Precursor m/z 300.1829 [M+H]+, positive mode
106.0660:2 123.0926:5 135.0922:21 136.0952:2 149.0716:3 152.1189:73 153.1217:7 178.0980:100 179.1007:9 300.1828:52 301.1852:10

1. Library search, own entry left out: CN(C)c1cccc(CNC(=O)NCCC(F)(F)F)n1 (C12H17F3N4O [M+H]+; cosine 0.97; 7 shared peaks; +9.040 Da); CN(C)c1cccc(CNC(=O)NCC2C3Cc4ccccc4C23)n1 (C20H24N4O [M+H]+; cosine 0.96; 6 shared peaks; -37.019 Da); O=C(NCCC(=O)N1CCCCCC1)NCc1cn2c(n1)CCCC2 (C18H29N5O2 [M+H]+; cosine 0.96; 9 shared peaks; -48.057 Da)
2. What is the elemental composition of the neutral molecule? C16H21N5O
3. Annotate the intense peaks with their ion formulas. 178.0980 C9H12N3O+, 152.1189 C8H14N3+, 135.0922 C8H11N2+
4. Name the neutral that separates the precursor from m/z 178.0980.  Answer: C7H10N2
5. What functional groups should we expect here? urea, pyridine
6. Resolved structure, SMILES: c1(CNC(=O)NCCc2cccnc2)cccc(N(C)C)n1
7. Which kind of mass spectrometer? Bruker timsTOF Pro 2
8. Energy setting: 20 eV
